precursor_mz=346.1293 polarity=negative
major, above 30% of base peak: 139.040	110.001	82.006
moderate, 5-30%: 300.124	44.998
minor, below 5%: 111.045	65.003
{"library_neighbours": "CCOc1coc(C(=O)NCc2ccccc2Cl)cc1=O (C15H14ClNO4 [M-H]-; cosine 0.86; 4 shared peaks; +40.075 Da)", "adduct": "[M+HCOO]-", "neutral_mass": "301.1314", "candidate_formulas": "C17H19NO4 (-1.0 ppm), C9H21ClFN5O3 (-2.0 ppm), C11H20N5O3P (+2.4 ppm), C10H16FN7O3 (+4.1 ppm); 18 CHNOPSFCl formulas within 5 ppm", "formula": "C17H19NO4", "fragments": "300.124 C17H18NO4-, 139.040 C7H7O3-, 110.001 C5H2O3-, 82.006 C4H2O2-", "smiles": "CCOc1coc(C(=O)NCCCc2ccccc2)cc1=O", "instrument": "Orbitrap ID-X, MSn scans merged into one pseudo-MS2", "collision_energy": "stepped or merged NCE 15/20/40/60"}
